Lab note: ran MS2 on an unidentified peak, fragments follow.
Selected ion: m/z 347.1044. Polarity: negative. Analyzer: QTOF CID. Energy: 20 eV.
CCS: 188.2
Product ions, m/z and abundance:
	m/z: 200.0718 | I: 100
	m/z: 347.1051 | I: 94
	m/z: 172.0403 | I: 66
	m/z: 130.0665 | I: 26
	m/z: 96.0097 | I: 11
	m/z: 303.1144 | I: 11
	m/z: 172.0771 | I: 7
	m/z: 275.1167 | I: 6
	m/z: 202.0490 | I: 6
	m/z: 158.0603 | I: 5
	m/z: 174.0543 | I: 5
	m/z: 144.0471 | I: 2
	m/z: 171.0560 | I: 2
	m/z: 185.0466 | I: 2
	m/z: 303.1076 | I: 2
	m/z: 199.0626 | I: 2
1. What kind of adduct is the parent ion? [M-H]-
2. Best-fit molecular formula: C20H16N2O4
3. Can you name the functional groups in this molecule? carboxylic acid, amide, benzene ring
4. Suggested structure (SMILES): c1(-c2cc(C(=O)N3Cc4ccccc4CC3C(=O)O)on2)ccccc1
5. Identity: 2-(3-phenyl-1,2-oxazole-5-carbonyl)-1,2,3,4-tetrahydroisoquinoline-3-carboxylic acid
